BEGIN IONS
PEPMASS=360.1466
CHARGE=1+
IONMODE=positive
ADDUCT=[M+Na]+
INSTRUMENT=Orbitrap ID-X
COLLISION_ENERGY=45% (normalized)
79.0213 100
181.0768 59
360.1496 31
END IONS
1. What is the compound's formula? C15H23N5O2S
2. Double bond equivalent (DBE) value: 7
3. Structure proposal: CCn1cc(S(=O)(=O)N2CCCC(c3ccn(C)n3)C2)nc1C
